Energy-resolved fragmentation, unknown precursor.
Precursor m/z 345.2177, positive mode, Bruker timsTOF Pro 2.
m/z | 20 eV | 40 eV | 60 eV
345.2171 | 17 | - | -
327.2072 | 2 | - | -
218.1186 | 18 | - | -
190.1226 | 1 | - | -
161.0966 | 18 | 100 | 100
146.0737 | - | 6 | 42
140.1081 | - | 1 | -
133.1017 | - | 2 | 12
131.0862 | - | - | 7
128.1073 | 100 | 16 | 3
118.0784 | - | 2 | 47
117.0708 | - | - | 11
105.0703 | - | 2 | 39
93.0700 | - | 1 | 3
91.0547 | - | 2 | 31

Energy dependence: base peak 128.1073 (C7H14NO+) at low CE -> 161.0966 (C11H13O+) at high CE.
Adduct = [M+H]+
Formula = C20H28N2O3
Smiles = CC(C)(C)c1ccc(C(=O)NCC(=O)N2CC3(CCOCC3)C2)cc1
